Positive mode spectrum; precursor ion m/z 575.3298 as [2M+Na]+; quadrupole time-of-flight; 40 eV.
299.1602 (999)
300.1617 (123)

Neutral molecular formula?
C13H20N6O
Determine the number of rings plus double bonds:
7
